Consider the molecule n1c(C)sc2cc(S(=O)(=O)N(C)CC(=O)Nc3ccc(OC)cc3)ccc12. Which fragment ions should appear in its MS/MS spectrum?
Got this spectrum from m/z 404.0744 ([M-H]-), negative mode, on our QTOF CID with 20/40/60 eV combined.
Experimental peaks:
93.9957:3 134.0237:14 148.0220:88 177.0489:7 184.0203:2 211.9844:100 217.0456:3 241.0104:16 281.0062:4 340.1127:6 389.0510:7 404.0744:71
